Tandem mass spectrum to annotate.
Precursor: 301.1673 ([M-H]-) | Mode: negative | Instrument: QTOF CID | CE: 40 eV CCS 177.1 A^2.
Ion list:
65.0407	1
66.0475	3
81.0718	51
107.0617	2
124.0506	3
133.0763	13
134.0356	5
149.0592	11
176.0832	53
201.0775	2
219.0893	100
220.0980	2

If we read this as [M-H]-, the neutral should be 301.1673 + 1.0073 = 302.1746 Da.
Considering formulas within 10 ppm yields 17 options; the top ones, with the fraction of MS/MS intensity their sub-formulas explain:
C16H22N4O2 +1.0 ppm, 100%
C9H22N10S -1.3 ppm, 99%
C11H23ClN8 +3.8 ppm, 99%
C14H27N2O3P -4.5 ppm, 98%
C9H19FN10O +6.1 ppm, 99%
Fragment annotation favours C16H22N4O2, with a +1.0 ppm error and RDBE of 8.
Fragment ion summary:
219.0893 C10H11N4O2-, loss of C6H10
176.0832 C9H10N3O-, loss of C7H11NO
134.0356 C6H4N3O-, loss of C10H17NO
133.0763 C8H9N2-, loss of C8H12N2O2
81.0718 C6H9-, loss of C10H12N4O2
Suggested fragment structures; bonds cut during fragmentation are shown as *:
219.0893 *C(=O)N1CCCCC1c1[nH]ncc1C(N)=O
134.0356 *CC(*)c1[nH]ncc1C(N)=O
81.0718 *C#CC(C)(C)C
The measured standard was 5-[1-(4,4-dimethylpent-2-ynoyl)piperidin-2-yl]-1H-pyrazole-4-carboxamide (C16H22N4O2), SMILES CC(C)(C)C#CC(=O)N1CCCCC1c1[nH]ncc1C(N)=O.
